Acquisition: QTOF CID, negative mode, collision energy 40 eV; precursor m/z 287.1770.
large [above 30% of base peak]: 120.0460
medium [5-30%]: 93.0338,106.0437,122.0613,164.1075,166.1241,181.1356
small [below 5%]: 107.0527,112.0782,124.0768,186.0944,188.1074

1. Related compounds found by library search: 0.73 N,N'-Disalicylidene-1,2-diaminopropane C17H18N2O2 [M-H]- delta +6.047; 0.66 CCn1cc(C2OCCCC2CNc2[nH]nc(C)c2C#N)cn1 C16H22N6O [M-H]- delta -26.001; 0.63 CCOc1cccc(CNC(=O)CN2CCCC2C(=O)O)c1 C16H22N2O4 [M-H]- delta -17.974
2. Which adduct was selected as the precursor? [M-H]-
3. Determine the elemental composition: C17H24N2O2
4. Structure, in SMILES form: O=C(NCC1CC1)C1(NCc2cccc(O)c2)CCCC1
